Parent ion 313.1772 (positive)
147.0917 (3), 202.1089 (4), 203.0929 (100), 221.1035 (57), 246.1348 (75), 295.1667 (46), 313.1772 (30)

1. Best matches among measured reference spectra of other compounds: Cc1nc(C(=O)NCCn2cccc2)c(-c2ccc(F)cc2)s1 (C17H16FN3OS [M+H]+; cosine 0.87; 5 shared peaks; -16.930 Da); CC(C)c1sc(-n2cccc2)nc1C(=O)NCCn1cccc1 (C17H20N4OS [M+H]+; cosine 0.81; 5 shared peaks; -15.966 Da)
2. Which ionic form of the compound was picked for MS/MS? [M+H]+
3. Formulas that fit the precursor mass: C16H20N6O (+0.2 ppm), C8H22ClFN10 (-0.7 ppm), C15H30ClFOS (+3.0 ppm); 15 CHNOPSFCl formulas within 5 ppm
4. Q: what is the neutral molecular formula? C16H20N6O
5. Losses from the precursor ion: H2O (water) to 295.1667
6. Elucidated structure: Cc1nn(C)c(C)c1-c1cc(C(=O)NCCn2cccc2)[nH]n1
7. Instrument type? Orbitrap ID-X
8. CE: NCE 30
